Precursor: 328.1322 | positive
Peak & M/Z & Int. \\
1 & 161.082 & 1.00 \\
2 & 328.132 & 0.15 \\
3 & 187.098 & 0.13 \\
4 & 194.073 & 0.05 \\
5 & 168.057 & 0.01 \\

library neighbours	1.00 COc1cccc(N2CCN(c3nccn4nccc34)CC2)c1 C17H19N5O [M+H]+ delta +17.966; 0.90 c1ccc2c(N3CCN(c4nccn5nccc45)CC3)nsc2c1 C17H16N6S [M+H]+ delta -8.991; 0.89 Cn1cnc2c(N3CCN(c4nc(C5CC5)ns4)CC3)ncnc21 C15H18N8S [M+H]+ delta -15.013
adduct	[M+H]+
neutral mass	327.1251
formula	C17H18ClN5
smiles	Cc1ccc(Cl)cc1N1CCN(c2nccn3nccc23)CC1
instrument	Orbitrap ID-X
collision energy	NCE 30
